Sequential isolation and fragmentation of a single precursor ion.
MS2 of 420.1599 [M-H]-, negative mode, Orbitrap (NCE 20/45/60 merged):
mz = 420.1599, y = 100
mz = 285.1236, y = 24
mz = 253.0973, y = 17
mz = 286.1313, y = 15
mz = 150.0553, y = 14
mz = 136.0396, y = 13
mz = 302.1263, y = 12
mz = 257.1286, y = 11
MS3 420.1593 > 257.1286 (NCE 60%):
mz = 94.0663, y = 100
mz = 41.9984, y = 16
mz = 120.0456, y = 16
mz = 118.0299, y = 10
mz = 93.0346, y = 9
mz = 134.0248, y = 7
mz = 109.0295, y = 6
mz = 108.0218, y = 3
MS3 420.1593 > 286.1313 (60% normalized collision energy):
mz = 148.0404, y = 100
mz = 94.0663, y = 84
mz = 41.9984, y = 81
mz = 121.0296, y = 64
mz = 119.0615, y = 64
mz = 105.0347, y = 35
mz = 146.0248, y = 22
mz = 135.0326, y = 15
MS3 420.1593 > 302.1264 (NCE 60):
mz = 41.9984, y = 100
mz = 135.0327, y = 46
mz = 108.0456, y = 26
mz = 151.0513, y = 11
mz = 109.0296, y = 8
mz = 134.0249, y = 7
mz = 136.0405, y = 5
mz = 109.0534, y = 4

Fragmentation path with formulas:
C20H26N3O5S- -(C5H9NO3S)-> C15H17N2O2-
C20H26N3O5S- -(C4H8NO2S)-> C16H18N2O3-
1. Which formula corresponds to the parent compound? C20H27N3O5S
2. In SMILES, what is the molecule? COc1ccc(OC)cc1CNC(=O)c1[nH]c(C)c(S(=O)(=O)N2CCCC2)c1C
3. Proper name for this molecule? N-[(2,5-DIMETHOXYPHENYL)METHYL]-3,5-DIMETHYL-4-(PYRROLIDINE-1-SULFONYL)-1H-PYRROLE-2-CARBOXAMIDE
